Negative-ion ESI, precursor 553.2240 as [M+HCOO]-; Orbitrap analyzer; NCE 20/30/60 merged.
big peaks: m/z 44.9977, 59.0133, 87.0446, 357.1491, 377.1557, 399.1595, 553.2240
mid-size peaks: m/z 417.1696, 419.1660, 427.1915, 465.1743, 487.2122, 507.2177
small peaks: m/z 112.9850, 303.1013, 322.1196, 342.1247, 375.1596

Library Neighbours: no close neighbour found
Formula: C27H34F2O7
Smiles: CCCC(=O)OC1(C(=O)COC(C)=O)CCC2C3CC(F)C4=CC(=O)C=CC4(C)C3(F)C(O)CC21C
Name: difluprednate
